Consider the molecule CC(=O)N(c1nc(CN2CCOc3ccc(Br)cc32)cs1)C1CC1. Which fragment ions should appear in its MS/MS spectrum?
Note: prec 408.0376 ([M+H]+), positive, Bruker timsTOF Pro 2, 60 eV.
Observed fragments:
[81.045] 40
[85.011] 37
[92.050] 61
[93.057] 74
[100.022] 194 [C4H6NS+]
[109.076] 64
[112.023] 38
[113.029] 157
[119.061] 322
[120.069] 999
[125.017] 87 [C5H5N2S+]
[126.038] 170
[128.017] 313
[136.022] 89 [C7H6NS+]
[153.049] 276 [C7H9N2S+]
[172.075] 49
